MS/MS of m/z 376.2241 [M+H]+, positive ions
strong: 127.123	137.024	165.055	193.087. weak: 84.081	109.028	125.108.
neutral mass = 375.2158
candidate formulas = C20H29N3O4 (+2.7 ppm), C20H29F4NO (-4.5 ppm), C19H32F2NO2P (+7.9 ppm), C25H29NO2 (-8.0 ppm), C16H25N9O2 (+9.9 ppm); 40 CHNOPSFCl formulas within 10 ppm
formula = C20H29N3O4
fragments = 193.087 C11H13O3+; 165.055 C9H9O3+; 127.123 C7H15N2+; 125.108 C7H13N2+
smiles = CCOc1ccc(C(=O)NCC(=O)N2CCN3CCCC3C2)cc1OCC
instrument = Bruker timsTOF Pro 2
collision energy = 40 eV
ccs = 196.9
